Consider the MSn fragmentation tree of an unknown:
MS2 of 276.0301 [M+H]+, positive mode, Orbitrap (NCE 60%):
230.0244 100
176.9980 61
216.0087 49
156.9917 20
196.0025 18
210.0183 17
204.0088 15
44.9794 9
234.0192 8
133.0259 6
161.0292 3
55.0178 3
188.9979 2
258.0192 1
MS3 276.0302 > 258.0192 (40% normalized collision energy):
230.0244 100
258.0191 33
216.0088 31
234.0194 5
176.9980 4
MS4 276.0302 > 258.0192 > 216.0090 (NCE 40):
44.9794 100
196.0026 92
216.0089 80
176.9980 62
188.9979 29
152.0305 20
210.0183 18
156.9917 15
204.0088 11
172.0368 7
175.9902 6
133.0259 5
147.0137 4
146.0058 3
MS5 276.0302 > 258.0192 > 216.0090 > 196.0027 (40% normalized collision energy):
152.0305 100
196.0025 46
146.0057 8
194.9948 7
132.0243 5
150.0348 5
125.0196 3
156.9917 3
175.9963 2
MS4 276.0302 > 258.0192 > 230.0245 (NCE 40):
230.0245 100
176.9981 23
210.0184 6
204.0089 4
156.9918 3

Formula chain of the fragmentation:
C11H9F3NO2S+ -(H2O)-> C11H7F3NOS+ -(C2H2O)-> C9H5F3NS+ -(FH)-> C9H4F2NS+
C11H9F3NO2S+ -(H2O)-> C11H7F3NOS+ -(CO)-> C10H7F3NS+
- Candidate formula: C11H8F3NO2S
- Name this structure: 3-[5-(trifluoromethyl)-1,3-benzothiazol-2-yl]propanoic acid
- Canonical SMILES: O=C(O)CCc1nc2cc(C(F)(F)F)ccc2s1
